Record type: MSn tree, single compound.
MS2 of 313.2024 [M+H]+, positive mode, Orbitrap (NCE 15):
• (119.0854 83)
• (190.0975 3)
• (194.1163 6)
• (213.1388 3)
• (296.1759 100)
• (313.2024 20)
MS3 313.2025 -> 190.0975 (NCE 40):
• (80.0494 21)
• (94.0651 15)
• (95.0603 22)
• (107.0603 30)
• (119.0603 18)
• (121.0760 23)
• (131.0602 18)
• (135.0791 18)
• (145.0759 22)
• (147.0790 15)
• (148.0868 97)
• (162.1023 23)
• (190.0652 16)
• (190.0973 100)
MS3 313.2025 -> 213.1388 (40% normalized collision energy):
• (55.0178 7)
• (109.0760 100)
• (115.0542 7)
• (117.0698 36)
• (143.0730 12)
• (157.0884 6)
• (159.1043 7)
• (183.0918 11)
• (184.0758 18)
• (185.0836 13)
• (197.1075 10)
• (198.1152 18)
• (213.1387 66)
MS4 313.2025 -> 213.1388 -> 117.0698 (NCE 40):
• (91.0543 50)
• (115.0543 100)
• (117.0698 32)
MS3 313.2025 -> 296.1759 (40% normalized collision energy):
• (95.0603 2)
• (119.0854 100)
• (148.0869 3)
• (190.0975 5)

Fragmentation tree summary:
C18H25N4O+ -(C8H13N)-> C10H12N3O+
C18H25N4O+ -(C4H8N2O)-> C14H17N2+ -(C5H8N2)-> C9H9+
C18H25N4O+ -(H3N)-> C18H22N3O+
FORMULA: C18H24N4O
SMILES: CCc1cccc(CNC2CCC(=O)NC2c2cnn(C)c2)c1
